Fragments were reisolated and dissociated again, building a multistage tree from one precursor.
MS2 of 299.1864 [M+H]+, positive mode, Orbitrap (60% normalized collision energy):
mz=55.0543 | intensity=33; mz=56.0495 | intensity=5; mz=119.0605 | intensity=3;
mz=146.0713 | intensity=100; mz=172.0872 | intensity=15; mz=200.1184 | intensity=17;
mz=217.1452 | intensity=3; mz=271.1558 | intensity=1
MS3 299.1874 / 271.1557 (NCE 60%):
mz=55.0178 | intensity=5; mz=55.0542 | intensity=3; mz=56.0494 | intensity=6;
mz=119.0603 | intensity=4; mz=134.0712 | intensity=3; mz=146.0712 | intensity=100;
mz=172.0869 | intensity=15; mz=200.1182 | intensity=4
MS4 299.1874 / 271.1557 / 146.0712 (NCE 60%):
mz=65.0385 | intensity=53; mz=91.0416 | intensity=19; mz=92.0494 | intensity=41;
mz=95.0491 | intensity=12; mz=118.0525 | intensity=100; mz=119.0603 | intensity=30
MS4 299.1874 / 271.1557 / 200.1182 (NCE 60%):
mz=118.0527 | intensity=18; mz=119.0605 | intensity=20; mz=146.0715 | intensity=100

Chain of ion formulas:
C17H23N4O+, minus C2H4 gives C15H19N4O+, minus C7H11NO gives C8H8N3+
C17H23N4O+, minus C2H4 gives C15H19N4O+, minus C3H5NO gives C12H14N3+
Q: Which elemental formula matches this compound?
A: C17H22N4O
Q: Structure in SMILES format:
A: O=C(NC1CCN(c2nc3ccccc3[nH]2)CC1)C1CCC1
